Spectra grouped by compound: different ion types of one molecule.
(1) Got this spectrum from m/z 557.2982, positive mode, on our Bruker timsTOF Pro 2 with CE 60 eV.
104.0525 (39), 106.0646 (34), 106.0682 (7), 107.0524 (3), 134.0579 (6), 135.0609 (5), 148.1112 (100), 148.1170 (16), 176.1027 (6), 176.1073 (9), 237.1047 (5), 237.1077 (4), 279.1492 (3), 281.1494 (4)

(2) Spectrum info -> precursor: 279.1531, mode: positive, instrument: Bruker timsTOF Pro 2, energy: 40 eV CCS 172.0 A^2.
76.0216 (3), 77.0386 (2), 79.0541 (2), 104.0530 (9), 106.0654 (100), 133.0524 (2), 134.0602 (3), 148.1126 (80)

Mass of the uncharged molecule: 278.1455 from 557.2982 as [2M+H]+, 278.1458 from 279.1531 as [M+H]+.
Composition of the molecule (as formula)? C15H22N2OS
Major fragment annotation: from the [2M+H]+ precursor, 176.1073 C11H14NO+; 148.1112 C10H14N+; 134.0579 C8H8NO+; 106.0646 C7H8N+; 104.0525 C4H10NS+
Which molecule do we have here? 2-{4-[(propan-2-yl)amino]phenyl}-1-(thiomorpholin-4-yl)ethan-1-one
Structure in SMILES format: CC(C)Nc1ccc(CC(=O)N2CCSCC2)cc1
